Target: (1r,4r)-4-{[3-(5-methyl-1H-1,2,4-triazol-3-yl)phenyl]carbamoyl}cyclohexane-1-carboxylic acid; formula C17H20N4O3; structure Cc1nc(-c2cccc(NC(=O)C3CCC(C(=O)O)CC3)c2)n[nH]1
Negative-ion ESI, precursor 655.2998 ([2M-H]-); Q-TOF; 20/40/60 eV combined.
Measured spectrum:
327.1471 1.00;
309.1371 0.18;
283.1574 0.02;
173.0834 0.07;
153.0560 0.05
Ion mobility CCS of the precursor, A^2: 258.4
